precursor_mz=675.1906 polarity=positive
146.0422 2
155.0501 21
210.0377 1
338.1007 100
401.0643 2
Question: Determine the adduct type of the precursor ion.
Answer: [2M+H]+
Question: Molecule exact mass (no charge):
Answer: 337.0926
Question: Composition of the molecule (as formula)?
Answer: C17H14F3NO3
Question: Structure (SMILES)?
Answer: O=C(c1ccc2ccccc2c1)N1CCC(C(=O)O)(C(F)(F)F)C1
Question: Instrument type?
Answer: Bruker timsTOF Pro 2
Question: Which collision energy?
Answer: 20/40/60 eV combined
Question: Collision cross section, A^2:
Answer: 245.7
